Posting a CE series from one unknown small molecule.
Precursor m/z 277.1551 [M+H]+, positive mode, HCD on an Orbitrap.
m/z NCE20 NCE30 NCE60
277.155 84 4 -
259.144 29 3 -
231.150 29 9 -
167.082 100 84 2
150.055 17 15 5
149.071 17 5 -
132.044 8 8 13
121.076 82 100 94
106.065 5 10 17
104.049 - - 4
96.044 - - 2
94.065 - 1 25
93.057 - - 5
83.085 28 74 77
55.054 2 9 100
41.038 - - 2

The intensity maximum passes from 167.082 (C8H11N2O2+) at low energy to 55.054 (C4H7+) at high energy.
{"fragments": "259.144 C15H19N2O2+; 231.150 C14H19N2O+; 167.082 C8H11N2O2+; 150.055 C8H8NO2+; 149.071 C8H9N2O+; 132.044 C8H6NO+; 121.076 C7H9N2+; 106.065 C7H8N+", "formula": "C15H20N2O3", "smiles": "O=C(NC(Cc1ccccn1)C(=O)O)C1CCCCC1"}
